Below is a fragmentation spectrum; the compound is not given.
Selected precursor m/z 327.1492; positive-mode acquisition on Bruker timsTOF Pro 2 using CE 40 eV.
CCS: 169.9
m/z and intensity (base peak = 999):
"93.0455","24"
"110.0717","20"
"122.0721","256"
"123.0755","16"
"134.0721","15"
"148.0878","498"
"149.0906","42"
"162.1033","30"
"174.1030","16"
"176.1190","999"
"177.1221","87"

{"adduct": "[M+H]+", "precursor_ion": "C14H23N4O3S+", "formula": "C14H22N4O3S", "rdbe": "6", "smiles": "Cc1ccnc(N2CCCC(S(=O)(=O)N3CCOCC3)C2)n1"}
